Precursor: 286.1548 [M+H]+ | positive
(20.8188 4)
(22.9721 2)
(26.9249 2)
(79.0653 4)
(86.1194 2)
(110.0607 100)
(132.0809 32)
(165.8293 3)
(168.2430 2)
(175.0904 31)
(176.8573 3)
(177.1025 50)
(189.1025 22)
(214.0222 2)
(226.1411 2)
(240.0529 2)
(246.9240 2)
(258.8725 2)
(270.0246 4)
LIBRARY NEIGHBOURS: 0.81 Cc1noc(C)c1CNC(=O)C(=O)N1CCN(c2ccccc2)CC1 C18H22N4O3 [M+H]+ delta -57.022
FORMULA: C16H19N3O2
FRAGMENTS: 189.1025 C11H13N2O+; 177.1025 C10H13N2O+; 132.0809 C9H10N+; 110.0607 C6H8NO+
SMILES: C1Cc2c(C(N)=O)cccc2N(Cc2c(C)noc2C)C1
INSTRUMENT: Bruker timsTOF Pro 2
COLLISION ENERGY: 20 eV
CCS: 229.5
